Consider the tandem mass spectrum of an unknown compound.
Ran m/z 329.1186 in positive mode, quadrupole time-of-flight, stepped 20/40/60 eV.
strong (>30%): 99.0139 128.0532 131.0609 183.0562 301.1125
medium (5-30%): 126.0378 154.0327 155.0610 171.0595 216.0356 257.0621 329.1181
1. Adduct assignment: [M+H]+
2. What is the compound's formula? C15H16N6OS
3. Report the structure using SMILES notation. CCCc1ncc(C(=O)NCc2ccc(-c3nnn[nH]3)cc2)s1
